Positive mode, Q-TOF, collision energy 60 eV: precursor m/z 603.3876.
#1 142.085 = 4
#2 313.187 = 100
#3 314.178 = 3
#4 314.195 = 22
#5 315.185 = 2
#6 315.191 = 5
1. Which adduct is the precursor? [2M+Na]+
2. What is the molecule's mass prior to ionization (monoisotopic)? 290.1994
3. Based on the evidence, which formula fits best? C17H26N2O2
4. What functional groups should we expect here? urea; benzene ring
5. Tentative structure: CCCOc1cccc(CCNC(=O)NC2CC(C)C2)c1
